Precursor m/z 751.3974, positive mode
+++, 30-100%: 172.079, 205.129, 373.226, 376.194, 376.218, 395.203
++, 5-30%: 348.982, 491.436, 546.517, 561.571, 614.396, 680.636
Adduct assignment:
[2M+H]+
Formula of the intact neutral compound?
C23H25N3O2
Instrument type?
Bruker timsTOF Pro 2
CE:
40 eV
Collision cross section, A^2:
263.2
